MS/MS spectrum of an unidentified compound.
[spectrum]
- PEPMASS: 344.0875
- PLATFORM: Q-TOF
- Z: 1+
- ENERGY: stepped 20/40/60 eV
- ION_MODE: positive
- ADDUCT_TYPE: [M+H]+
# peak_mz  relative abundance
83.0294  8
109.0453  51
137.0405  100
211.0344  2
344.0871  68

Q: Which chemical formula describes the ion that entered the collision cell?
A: C17H15FN3O2S+
Q: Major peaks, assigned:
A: 137.0405 C8H6FO+, 109.0453 C7H6F+
Q: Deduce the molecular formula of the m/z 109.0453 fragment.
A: C7H6F+
Q: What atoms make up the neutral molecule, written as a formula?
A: C17H14FN3O2S
Q: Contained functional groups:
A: amide, methoxy, benzene ring, aryl fluoride
Q: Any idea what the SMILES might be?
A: COc1cccc(-c2nsc(NC(=O)c3ccc(F)cc3C)n2)c1
